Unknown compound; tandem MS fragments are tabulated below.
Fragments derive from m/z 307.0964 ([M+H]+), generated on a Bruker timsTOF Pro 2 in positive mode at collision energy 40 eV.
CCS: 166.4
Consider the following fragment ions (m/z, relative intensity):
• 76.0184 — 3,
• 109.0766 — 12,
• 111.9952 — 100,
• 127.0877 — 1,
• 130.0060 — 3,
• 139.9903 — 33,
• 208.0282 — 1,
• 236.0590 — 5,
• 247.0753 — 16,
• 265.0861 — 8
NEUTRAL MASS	306.0884
PRECURSOR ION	C14H16ClN4O2+
FRAGMENTS	265.0861 C12H14ClN4O+, 247.0753 C12H12ClN4+, 139.9903 C6H3ClNO+, 111.9952 C5H3ClN+, 109.0766 C6H9N2+
FORMULA	C14H15ClN4O2
RDBE	9
GROUPS	amide, pyridine, piperidine, aryl chloride
SMILES	n1oc(C)nc1C1CCCN(C(=O)c2ccc(Cl)cn2)C1
